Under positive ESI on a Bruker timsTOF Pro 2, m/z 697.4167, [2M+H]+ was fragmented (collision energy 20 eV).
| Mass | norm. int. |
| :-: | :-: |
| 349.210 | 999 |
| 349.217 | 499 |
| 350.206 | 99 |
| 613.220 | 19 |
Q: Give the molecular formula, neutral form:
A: C19H28N2O4
Q: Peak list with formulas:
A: 349.210 C19H29N2O4+
